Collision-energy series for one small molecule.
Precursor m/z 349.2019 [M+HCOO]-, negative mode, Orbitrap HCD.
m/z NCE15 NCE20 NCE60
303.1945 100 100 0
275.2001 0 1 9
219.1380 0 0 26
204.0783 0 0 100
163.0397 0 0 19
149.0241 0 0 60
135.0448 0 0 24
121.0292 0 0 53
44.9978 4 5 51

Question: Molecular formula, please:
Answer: C19H28O3
Question: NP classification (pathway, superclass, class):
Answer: Polyketides > Aromatic polyketides
Question: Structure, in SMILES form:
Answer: CCCCCCCc1c(O)cc(CC=C(C)C)c(O)c1C=O
Question: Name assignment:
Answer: Flavoglaucin
